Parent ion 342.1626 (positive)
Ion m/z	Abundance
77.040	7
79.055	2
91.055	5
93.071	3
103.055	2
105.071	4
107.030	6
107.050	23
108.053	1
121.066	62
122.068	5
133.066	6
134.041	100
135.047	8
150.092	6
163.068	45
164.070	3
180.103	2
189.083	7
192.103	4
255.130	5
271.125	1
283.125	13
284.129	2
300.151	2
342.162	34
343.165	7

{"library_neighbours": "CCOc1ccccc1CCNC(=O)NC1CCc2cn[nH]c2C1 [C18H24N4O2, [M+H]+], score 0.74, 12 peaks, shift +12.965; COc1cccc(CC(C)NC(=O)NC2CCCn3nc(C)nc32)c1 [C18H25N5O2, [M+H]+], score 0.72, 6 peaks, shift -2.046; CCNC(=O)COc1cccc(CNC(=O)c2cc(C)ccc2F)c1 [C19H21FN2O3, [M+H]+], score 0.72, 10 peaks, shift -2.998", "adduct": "[M+H]+", "formula": "C19H20FN3O2", "smiles": "CC(=O)NCc1ccc(C2CCCN2Cc2ccc(C#N)cc2F)o1", "name": "N-[(5-{1-[(4-cyano-2-fluorophenyl)methyl]pyrrolidin-2-yl}furan-2-yl)methyl]acetamide", "instrument": "Bruker timsTOF Pro 2", "collision_energy": "20/40/60 eV combined"}
